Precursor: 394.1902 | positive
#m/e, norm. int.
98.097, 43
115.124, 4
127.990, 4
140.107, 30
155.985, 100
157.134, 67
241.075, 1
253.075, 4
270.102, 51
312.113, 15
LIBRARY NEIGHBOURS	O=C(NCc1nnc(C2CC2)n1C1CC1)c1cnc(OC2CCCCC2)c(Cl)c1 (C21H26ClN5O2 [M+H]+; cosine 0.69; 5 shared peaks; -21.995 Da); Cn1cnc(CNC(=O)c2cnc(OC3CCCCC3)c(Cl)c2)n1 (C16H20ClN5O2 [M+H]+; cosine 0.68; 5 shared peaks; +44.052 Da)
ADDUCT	[M+H]+
NEUTRAL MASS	393.1819
CANDIDATE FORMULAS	C20H28ClN3O3 (+2.6 ppm), C18H24F5N3O (-2.6 ppm), C18H24FN5O4 (+4.3 ppm); 81 CHNOPSFCl formulas within 10 ppm
FORMULA	C20H28ClN3O3
FRAGMENTS	157.134 C8H17N2O+; 155.985 C6H3ClNO2+; 140.107 C8H14NO+; 115.124 C6H15N2+; 98.097 C6H12N+
SMILES	CC(=O)N1CCC(CNC(=O)c2cnc(OC3CCCCC3)c(Cl)c2)CC1
NAME	N-[(1-acetylpiperidin-4-yl)methyl]-5-chloro-6-(cyclohexyloxy)pyridine-3-carboxamide
INSTRUMENT	Bruker timsTOF Pro 2
COLLISION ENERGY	40 eV
CCS	206.0
